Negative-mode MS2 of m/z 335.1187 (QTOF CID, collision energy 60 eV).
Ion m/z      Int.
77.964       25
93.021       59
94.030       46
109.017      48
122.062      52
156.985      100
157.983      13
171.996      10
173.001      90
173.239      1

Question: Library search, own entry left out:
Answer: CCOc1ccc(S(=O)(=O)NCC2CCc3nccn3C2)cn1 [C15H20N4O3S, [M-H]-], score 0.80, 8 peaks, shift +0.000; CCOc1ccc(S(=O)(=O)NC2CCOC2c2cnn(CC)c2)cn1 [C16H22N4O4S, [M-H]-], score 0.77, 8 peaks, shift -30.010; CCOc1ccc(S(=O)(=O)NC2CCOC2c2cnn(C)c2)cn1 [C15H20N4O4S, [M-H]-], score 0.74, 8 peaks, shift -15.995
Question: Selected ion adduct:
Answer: [M-H]-
Question: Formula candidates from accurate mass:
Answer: C15H20N4O3S (+1.1 ppm), C17H21ClF4 (-2.4 ppm), C13H25N2O4PS (-3.8 ppm), C16H21N2O4P (+6.2 ppm), C15H17FN4O4 (+7.7 ppm); 63 CHNOPSFCl formulas within 10 ppm
Question: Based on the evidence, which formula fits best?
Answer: C15H20N4O3S
Question: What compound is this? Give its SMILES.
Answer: CCOc1ccc(S(=O)(=O)NCC2CCn3ccnc3C2)cn1
